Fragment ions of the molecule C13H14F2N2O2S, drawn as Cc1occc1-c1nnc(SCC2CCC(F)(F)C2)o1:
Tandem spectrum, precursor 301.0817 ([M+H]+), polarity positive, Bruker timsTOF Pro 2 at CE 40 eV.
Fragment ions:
77.039 10
79.055 12
96.044 4
97.046 22
99.061 23 C6H8F+
106.029 4
107.037 28
108.021 7
108.045 25
109.029 100
113.007 15
117.052 3 C6H7F2+
125.048 9
140.017 19
149.035 3 C7H5N2O2+
183.024 19
Ion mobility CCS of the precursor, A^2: 168.2
